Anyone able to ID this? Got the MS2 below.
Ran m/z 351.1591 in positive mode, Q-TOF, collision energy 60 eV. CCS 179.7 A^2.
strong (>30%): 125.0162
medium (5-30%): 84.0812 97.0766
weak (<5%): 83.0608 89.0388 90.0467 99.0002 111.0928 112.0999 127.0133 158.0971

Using [M+H]+, the arithmetic 351.1591 - 1.0073 gives 350.1518 Da for M.
Taking C17H23ClN4O2 from the 67 candidates at 10 ppm (+2.5 ppm error, RDBE 8).
Fragment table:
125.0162 C7H6Cl+, loss of C10H18N4O2; chlorobenzyl
97.0766 C5H9N2+, loss of C12H15ClN2O2
89.0388 C7H5+, loss of C10H19ClN4O2
84.0812 C5H10N+, loss of C12H14ClN3O2
The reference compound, COCc1noc(C(C)N2CCN(Cc3ccccc3Cl)CC2)n1, has the formula C17H23ClN4O2.
